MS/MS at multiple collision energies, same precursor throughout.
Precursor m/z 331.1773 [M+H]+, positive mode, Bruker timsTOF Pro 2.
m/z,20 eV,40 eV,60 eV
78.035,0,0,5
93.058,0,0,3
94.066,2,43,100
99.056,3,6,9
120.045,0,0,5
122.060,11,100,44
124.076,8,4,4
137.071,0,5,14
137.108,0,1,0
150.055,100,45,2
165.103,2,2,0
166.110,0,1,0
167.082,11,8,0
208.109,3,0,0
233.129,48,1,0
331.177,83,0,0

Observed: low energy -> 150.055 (C8H8NO2+) base peak; high energy -> 94.066 (C6H8N+) base peak.
Which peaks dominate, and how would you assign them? 233.129 C13H17N2O2+, 167.082 C8H11N2O2+, 150.055 C8H8NO2+, 137.071 C7H9N2O+, 122.060 C7H8NO+, 94.066 C6H8N+. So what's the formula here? C17H22N4O3. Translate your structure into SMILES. C(=O)(NC1CCCC1Oc1cnn(C)c1)c1oc(C2CC2)nc1C.
